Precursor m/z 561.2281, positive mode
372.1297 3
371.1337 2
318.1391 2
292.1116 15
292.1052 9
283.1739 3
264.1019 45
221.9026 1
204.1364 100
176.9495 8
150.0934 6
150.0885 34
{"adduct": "[2M+Na]+", "formula": "C12H19N3O2S", "smiles": "CCc1nnsc1C(=O)N(CC)CC1CCOC1", "instrument": "Bruker timsTOF Pro 2", "collision_energy": "40 eV", "ccs": "225.0"}
